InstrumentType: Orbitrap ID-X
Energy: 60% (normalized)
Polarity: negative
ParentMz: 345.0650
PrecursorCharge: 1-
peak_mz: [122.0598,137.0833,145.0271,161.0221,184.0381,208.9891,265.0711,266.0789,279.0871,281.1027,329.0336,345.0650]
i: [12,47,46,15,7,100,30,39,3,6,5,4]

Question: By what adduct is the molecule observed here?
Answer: [M-H]-
Question: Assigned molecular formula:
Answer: C13H13F3N4O2S
Question: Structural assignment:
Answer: c1(S(=O)(=O)Nc2cnc(N(C)C)nc2)cccc(C(F)(F)F)c1
